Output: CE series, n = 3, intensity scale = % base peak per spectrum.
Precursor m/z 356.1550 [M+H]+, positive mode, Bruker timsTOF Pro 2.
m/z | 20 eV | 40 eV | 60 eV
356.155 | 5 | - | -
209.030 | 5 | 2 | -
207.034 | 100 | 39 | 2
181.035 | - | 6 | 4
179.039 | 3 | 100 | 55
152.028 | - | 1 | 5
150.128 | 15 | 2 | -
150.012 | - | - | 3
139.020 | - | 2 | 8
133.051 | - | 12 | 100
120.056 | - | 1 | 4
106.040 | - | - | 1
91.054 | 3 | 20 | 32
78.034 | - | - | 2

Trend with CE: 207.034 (C8H7N4OS+) dominant early, 133.051 (C6H5N4+) dominant late.
Annotated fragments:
207.034 C8H7N4OS+, 179.039 C7H7N4S+, 150.128 C10H16N+, 133.051 C6H5N4+, 91.054 C7H7+
Candidate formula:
C18H21N5OS
Name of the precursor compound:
N-benzyl-2-({1-methyl-1H-pyrazolo[3,4-d]pyrimidin-4-yl}sulfanyl)-N-(propan-2-yl)acetamide
What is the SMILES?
CC(C)N(Cc1ccccc1)C(=O)CSc1ncnc2c1cnn2C
